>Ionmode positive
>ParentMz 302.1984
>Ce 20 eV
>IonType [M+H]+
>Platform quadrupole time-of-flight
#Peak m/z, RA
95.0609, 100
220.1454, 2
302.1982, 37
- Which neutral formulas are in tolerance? C13H24FN5O2 (-0.9 ppm), C16H23N5O (+2.9 ppm), C15H28ClN3O (-3.2 ppm); 10 CHNOPSFCl formulas within 10 ppm
- Top-ranked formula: C16H23N5O
- Functional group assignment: methoxy; tertiary amine; piperidine; imidazole; pyrimidine
- Exam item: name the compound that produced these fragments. 2-(methoxymethyl)-4-{1-[(1-methyl-1H-imidazol-5-yl)methyl]piperidin-3-yl}pyrimidine
- Deduced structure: C1CC(c2ccnc(COC)n2)CN(Cc2cncn2C)C1
